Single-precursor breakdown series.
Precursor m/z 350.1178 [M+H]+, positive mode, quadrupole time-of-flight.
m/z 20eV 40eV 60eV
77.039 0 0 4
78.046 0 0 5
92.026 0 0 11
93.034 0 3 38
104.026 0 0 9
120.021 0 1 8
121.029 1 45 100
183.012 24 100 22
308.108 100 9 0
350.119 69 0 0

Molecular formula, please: C16H19N3O4S. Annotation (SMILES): n1c(C2CCCN(C(=O)c3ccc(S(C)(=O)=O)cc3)C2)noc1C.
